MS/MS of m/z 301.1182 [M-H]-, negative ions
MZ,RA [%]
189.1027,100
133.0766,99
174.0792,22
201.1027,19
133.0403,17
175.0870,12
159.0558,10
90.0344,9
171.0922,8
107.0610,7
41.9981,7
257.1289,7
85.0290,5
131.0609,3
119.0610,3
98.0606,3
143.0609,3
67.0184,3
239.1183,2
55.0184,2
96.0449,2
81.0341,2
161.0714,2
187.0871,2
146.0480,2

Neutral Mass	302.1267
Formula	C16H18N2O4
Diagnostic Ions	41.9981 = cyanate
Smiles	C1(C(=O)O)(C(=O)Nc2cccc(N3CCCCC3=O)c2)CC1
Instrument	Orbitrap ID-X
Collision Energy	60% (normalized)
